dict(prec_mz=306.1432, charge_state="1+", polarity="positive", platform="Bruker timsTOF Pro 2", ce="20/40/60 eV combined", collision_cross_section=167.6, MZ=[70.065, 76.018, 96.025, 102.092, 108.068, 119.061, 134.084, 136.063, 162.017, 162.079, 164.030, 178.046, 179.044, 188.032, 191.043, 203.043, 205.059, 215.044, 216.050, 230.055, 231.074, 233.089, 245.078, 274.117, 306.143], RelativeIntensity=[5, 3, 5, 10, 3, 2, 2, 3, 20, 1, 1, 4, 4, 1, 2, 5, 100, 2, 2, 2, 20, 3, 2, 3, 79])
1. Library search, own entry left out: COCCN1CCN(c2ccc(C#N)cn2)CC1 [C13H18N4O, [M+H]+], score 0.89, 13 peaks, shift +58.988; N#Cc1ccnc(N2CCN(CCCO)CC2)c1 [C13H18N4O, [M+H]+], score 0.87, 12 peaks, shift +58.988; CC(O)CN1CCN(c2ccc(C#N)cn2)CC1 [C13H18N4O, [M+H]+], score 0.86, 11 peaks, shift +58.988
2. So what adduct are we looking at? [M+H]+
3. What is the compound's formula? C13H18F3N3O2
4. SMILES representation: COCCN1CCN(c2ccc(OC(F)(F)F)cn2)CC1
